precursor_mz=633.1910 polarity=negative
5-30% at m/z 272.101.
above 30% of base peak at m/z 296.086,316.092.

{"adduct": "[2M-H]-", "formula": "C13H14F3N3O3", "smiles": "O=C(c1[nH]ncc1C(F)(F)F)N1CCC2(C(=O)O)CCCC12", "instrument": "Bruker timsTOF Pro 2", "collision_energy": "40 eV", "ccs": "223.8"}
